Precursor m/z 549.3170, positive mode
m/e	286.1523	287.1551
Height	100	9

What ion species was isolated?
[2M+Na]+
Molecular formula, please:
C14H21N3O2
Exercise: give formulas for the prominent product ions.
286.1523 C14H21N3NaO2+
Instrument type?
Bruker timsTOF Pro 2
Collision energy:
stepped 20/40/60 eV
CCS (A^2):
247.9
